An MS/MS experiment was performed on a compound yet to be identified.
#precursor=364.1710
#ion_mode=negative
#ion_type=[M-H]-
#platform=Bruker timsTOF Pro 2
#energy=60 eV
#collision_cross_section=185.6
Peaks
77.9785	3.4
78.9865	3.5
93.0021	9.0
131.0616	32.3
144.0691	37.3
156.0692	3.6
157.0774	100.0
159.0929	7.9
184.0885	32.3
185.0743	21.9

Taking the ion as [M-H]-, the neutral mass is 364.1710 + 1.0073 = 365.1783 Da.
51 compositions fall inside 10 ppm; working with C18H27N3O3S (+2.6 ppm; RDBE 7).
Interpretation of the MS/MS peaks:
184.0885 C11H10N3-, loss of C7H16O3S
159.0929 C10H11N2-, loss of C8H15NO3S
157.0774 C10H9N2-, loss of C8H17NO3S
144.0691 C9H8N2-, loss of C9H18NO3S
131.0616 C8H7N2-, loss of C10H19NO3S
93.0021 C2H5O2S-, loss of C16H21N3O
78.9865 CH3O2S-, loss of C17H23N3O
77.9785 CH2O2S-, loss of C17H24N3O
These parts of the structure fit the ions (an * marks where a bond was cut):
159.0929 *CCc1nc2c(C)cccc2[nH]1
157.0774 *CCc1nc2c(C)cccc2[nH]1
144.0691 *Cc1nc2c(C)cccc2[nH]1
131.0616 *c1nc2c(C)cccc2[nH]1
Note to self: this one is Cc1cccc2[nH]c(CCC(=O)NC(CC(C)C)CS(C)(=O)=O)nc12, C18H27N3O3S.
